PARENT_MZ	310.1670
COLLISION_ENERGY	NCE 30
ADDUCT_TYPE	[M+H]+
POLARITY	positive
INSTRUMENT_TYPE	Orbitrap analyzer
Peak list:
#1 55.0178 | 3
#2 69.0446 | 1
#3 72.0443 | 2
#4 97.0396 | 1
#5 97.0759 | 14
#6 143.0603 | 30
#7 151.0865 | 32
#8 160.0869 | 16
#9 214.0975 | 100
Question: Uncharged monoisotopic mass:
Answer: 309.1590
Question: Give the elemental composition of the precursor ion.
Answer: C17H20N5O+
Question: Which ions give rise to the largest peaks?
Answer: 214.0975 C12H12N3O+, 160.0869 C9H10N3+, 151.0865 C8H11N2O+, 143.0603 C9H7N2+, 97.0759 C5H9N2+
Question: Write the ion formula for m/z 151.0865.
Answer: C8H11N2O+
Question: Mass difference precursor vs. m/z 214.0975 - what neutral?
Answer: C5H8N2
Question: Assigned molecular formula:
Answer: C17H19N5O
Question: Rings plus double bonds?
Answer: 11
Question: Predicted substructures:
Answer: amide, benzene ring, indole, pyrazole
Question: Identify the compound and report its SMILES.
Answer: Cc1cc(C)n(CCC(=O)NN=Cc2c[nH]c3ccccc23)n1
